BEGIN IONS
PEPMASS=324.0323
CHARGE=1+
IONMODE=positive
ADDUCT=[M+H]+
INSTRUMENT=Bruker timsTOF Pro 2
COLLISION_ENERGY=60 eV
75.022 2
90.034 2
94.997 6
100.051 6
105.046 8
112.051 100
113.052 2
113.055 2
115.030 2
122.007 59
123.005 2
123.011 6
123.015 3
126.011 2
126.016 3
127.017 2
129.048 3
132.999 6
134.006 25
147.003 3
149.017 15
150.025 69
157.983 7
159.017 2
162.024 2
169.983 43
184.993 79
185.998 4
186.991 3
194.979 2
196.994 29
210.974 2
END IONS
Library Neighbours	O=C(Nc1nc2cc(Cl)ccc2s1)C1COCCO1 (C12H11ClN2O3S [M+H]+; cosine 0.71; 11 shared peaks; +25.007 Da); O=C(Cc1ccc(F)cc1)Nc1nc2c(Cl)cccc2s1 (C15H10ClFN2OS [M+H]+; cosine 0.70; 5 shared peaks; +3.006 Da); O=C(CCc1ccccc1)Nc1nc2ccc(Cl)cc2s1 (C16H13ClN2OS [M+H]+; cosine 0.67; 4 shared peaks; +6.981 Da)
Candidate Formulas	C9H10F5NO4S (-0.1 ppm), C12H10ClN5O2S (+2.0 ppm), C11H12Cl2FN3O3 (+3.2 ppm), C7H10ClF4N5OS (+6.0 ppm); 83 CHNOPSFCl formulas within 10 ppm
Formula	C12H10ClN5O2S
Groups	amide; benzene ring; thiazole; aryl chloride
Smiles	Cn1cnn(CC(=O)Nc2nc3c(Cl)cccc3s2)c1=O
